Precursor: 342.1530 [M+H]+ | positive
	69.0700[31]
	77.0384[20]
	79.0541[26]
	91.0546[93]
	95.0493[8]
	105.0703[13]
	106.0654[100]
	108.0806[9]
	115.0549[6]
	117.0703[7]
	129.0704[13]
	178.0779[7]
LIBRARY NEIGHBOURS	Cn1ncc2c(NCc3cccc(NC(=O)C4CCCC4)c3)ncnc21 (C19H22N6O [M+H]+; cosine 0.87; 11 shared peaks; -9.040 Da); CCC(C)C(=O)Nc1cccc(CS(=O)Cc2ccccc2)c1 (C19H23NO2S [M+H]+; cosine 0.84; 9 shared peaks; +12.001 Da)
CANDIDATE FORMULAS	C20H23NO2S (+2.3 ppm), C12H22ClF2N5O2 (+8.0 ppm), C11H22F2N5O3P (+8.5 ppm); 49 CHNOPSFCl formulas within 10 ppm
FORMULA	C20H23NO2S
PRECURSOR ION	C20H24NO2S+
FRAGMENTS	106.0654 C7H8N+; 91.0546 C7H7+; 69.0700 C5H9+
GROUPS	amide; benzene ring
SMILES	c1(CS(=O)Cc2ccccc2)cccc(NC(=O)C2CCCC2)c1
NAME	N-[3-(phenylmethanesulfinylmethyl)phenyl]cyclopentanecarboxamide
INSTRUMENT	Bruker timsTOF Pro 2
COLLISION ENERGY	60 eV
CCS	183.2
